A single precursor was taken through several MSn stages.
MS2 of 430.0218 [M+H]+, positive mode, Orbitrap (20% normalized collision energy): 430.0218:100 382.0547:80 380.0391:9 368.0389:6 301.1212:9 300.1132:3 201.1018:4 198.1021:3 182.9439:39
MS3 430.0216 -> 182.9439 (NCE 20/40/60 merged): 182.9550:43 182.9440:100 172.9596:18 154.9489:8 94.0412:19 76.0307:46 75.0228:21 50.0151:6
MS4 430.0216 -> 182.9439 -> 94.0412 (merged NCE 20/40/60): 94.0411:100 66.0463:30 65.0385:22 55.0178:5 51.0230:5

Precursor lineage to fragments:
C19H17BrN3O2S+ -(C12H13N3OS)-> C7H4BrO+
Formula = C19H16BrN3O2S
Smiles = Cc1ccc(-n2nc3c(c2NC(=O)c2ccccc2Br)C[S+]([O-])C3)cc1
